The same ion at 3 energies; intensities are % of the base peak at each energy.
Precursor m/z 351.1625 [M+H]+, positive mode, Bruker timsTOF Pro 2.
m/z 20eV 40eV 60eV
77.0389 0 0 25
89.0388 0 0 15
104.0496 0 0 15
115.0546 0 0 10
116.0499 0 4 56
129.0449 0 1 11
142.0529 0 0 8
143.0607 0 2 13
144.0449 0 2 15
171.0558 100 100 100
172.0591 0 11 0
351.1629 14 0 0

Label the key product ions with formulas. 171.0558 C10H7N2O+; 143.0607 C9H7N2+; 129.0449 C8H5N2+; 116.0499 C8H6N+; 115.0546 C9H7+; 104.0496 C7H6N+; 89.0388 C7H5+; 77.0389 C6H5+
Formula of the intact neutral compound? C20H19FN4O
Tentative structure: O=C(c1cnn(-c2ccccc2)c1)N1CCN(c2ccccc2F)CC1
